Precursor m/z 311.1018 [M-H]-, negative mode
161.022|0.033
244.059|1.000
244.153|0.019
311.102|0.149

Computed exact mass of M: 312.1086
State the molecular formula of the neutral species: C15H15F3N2O2
Annotated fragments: 244.059 C11H9F3NO2-; 161.022 C7H4F3O-
What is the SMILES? C(#N)C(C)CNC(=O)c1cc(C(F)(F)F)ccc1OCC=C
MS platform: Bruker timsTOF Pro 2
Collision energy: 20 eV
Collision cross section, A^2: 165.0
